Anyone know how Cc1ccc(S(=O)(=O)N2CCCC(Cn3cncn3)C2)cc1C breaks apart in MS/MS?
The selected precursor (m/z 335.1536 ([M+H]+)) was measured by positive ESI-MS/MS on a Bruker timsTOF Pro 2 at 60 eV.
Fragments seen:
mz 77.0391 abund 26, mz 79.0549 abund 26, mz 82.0657 abund 4, mz 96.0814 abund 3, mz 103.0548 abund 27, mz 105.0703 abund 100
